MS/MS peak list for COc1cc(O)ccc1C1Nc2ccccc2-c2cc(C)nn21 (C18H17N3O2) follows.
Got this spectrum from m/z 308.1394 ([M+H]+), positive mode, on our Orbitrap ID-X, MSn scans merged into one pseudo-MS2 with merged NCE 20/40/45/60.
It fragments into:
mz,intensity
65.0386,44
91.0540,100
143.0728,63
172.0868,29
173.0947,65
264.1493,16
292.1082,22
308.1397,89
